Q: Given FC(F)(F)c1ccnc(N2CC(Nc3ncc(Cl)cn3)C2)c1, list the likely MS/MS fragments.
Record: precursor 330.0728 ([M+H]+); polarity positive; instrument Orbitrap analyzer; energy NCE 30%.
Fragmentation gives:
(130.0164 | 46) C4H5ClN3+, (142.0163 | 37) C5H5ClN3+
(156.0320 | 23) C6H7ClN3+, (168.0322 | 269) C7H7ClN3+
(175.0478 | 70) C7H6F3N2+, (201.0634 | 999) C9H8F3N2+
(330.0734 | 242) C13H12ClF3N5+
